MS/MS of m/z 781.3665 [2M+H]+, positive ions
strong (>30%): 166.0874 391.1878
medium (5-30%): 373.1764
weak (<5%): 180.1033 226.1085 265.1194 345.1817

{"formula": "C20H26N2O6", "fragments": "391.1878 C20H27N2O6+, 373.1764 C20H25N2O5+, 166.0874 C9H12NO2+", "name": "4-[1-(3,4-dimethoxyphenyl)-5-oxopyrrolidine-3-amido]cyclohexane-1-carboxylic acid", "smiles": "COc1ccc(N2CC(C(=O)NC3CCC(C(=O)O)CC3)CC2=O)cc1OC", "instrument": "Bruker timsTOF Pro 2", "collision_energy": "stepped 20/40/60 eV", "ccs": "277.0"}
